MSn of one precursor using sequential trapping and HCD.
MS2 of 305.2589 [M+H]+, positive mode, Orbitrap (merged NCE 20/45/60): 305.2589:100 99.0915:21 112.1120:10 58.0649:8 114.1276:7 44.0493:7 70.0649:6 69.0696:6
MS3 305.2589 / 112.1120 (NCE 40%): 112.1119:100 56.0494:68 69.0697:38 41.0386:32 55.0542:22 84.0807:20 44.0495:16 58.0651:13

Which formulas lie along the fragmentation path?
C19H33N2O+, minus C12H19NO gives C7H14N+
Question: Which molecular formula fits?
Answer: C19H32N2O
Question: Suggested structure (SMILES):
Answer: CC(C)(C)c1ccccc1OCCCCCN1CCNCC1
